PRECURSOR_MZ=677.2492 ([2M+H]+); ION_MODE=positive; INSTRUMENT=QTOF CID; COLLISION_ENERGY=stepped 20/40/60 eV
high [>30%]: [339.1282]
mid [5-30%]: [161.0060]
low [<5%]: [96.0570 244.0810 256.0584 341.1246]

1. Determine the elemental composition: C18H18N4OS
2. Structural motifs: amide, benzene ring, piperidine, thiophene
3. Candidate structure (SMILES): C(=O)(c1cc2ccccc2s1)N1CCC(Nc2cccnn2)CC1
